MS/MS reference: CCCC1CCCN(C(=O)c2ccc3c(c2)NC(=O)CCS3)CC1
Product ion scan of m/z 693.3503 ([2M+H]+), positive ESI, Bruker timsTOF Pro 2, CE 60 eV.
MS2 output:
strong (>30%): 347.179 [C19H27N2O2S+]
medium (5-30%): 206.027 [C10H8NO2S+] 293.168 [C16H25N2OS+]
weak (<5%): 168.136 [C10H18NO+]
Collision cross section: 260.4
